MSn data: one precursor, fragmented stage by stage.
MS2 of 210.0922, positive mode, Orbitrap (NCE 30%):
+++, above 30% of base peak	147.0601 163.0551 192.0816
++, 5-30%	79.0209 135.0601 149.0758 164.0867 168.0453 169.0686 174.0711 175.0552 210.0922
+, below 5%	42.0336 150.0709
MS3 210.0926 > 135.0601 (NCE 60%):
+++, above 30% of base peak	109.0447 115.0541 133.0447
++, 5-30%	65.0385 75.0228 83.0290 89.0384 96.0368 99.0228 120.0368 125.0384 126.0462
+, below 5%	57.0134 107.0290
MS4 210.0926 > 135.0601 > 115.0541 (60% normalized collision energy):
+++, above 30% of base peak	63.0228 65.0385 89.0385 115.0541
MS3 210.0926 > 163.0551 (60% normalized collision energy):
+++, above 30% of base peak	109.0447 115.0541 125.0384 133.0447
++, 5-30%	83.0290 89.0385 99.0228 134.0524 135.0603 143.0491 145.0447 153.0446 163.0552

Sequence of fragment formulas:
C11H13FNO2+ -(C2H5NO2)-> C9H8F+ -(FH)-> C9H7+
C11H13FNO2+ -(CH5NO)-> C10H8FO+
How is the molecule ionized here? [M+H]+
What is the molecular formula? C11H12FNO2
Give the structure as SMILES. O=C(O)C1CNCC1c1cccc(F)c1
